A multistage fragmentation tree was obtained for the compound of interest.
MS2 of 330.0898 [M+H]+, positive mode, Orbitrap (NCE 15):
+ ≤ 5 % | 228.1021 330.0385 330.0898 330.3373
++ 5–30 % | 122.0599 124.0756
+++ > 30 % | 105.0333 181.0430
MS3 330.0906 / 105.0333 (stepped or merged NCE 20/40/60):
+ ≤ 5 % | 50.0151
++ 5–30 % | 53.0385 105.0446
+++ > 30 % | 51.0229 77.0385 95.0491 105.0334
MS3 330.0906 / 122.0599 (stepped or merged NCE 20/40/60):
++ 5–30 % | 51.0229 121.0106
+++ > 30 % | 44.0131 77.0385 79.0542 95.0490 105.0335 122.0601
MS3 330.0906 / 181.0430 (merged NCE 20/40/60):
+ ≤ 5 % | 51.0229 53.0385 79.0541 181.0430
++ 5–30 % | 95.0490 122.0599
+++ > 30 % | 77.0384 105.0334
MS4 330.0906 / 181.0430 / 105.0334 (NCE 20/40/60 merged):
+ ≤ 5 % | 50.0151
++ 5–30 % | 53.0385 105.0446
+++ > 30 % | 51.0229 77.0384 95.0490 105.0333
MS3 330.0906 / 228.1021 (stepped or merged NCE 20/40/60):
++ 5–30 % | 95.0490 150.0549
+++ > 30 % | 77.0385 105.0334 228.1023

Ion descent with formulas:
C16H16N3O3S+, minus C9H11N3O2S gives C7H5O+
C16H16N3O3S+, minus C9H8N2O2S gives C7H8NO+
C16H16N3O3S+, minus C8H7NO2 gives C8H9N2OS+, minus CH4N2S gives C7H5O+
formula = C16H15N3O3S
smiles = COc1cccc(NC(=O)NC(=S)NC(=O)c2ccccc2)c1
